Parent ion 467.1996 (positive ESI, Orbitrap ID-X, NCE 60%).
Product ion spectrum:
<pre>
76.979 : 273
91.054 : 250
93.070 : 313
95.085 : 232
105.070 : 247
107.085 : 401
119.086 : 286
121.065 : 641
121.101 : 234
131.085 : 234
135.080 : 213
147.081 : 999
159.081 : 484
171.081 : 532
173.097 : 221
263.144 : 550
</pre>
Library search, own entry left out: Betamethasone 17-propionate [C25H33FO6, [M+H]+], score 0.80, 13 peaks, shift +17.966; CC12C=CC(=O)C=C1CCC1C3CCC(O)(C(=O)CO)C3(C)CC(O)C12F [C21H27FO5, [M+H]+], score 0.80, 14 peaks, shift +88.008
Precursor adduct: [M+H]+
Monoisotopic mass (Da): 466.1922
Elemental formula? C25H32ClFO5
What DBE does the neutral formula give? 9
